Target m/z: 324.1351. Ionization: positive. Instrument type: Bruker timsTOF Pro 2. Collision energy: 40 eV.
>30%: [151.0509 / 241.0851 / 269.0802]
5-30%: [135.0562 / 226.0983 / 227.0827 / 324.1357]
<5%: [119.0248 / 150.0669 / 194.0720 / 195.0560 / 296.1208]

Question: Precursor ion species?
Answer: [M+H]+
Question: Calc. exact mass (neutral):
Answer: 323.1270
Question: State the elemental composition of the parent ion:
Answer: C18H18N3O3+
Question: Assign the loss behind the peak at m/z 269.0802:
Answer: C4H7
Question: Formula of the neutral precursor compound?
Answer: C18H17N3O3
Question: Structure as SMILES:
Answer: COc1cc(-c2noc(-c3ccccc3OCC3CC3)n2)ccn1
